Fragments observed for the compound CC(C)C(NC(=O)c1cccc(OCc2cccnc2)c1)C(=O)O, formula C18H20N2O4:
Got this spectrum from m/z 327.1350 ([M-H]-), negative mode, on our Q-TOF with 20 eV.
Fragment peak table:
327.1346[100.0] C18H19N2O4-; 283.1450[32.2] C17H19N2O2-; 204.1025[29.9] C12H14NO2-; 190.0871[20.0] C11H12NO2-; 191.0941[12.6] C11H13NO2-; 176.1085[7.0] C11H14NO-
CCS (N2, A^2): 179.4
